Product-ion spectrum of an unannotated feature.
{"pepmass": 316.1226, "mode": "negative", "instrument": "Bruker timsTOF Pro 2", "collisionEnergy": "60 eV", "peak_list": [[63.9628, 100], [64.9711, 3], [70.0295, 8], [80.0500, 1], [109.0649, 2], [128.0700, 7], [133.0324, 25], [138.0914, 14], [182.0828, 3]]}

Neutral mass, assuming [M-H]-: 316.1226 + 1.0073 = 317.1299 Da.
Formula: C14H23NO5S, +0.6 ppm, RDBE 4 (one of 43 candidates at 10 ppm).
Proposed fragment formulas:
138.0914 C8H12NO-, loss of C6H10O4S
133.0324 C5H9O2S-, loss of C9H13NO3
128.0700 C6H10NO2-, loss of C8H12O3S
70.0295 C3H4NO-, loss of C11H18O4S
63.9628 O2S-, loss of C14H22NO3
Bond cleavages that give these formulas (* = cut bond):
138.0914 *CCC(=O)N1CCC(*)(C)C1
133.0324 *S(=O)(=O)C1CCCC1
128.0700 *N1CCC(C)(C(=O)O)C1
Correct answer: CC1(C(=O)O)CCN(C(=O)CCS(=O)(=O)C2CCCC2)C1 with formula C14H23NO5S
